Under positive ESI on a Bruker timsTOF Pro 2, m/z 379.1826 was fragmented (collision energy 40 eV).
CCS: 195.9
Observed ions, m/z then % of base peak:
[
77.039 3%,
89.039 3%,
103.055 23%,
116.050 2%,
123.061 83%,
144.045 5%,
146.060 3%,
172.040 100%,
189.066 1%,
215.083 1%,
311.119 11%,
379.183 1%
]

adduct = [M+H]+
formula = C23H23FN2O2
smiles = O=C(c1ccc(-c2cnco2)cc1)N(CCc1ccc(F)cc1)C1CCCC1
name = N-cyclopentyl-N-[2-(4-fluorophenyl)ethyl]-4-(1,3-oxazol-5-yl)benzamide
